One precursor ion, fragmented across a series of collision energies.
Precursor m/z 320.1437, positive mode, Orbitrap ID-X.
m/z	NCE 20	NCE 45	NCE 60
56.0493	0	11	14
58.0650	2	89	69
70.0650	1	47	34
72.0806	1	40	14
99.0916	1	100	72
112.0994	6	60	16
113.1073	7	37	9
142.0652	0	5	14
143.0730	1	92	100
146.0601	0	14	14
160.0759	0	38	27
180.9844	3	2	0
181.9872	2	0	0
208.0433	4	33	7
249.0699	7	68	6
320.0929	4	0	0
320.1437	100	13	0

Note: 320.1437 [C16H22N3O2S+] is the top peak at low CE, replaced by 143.0730 [C10H9N+] once the energy is high.
Adduct	[M+H]+
Fragments	249.0699 C12H13N2O2S+; 208.0433 C10H10NO2S+; 143.0730 C10H9N+; 142.0652 C10H8N+; 113.1073 C6H13N2+; 112.0994 C6H12N2+; 99.0916 C5H11N2+; 72.0806 C4H10N+
Formula	C16H21N3O2S
Class	Organoheterocyclic compounds / Isoquinolines and derivatives
Smiles	Cc1cncc2cccc(S(=O)(=O)N3CCCNCC3C)c12
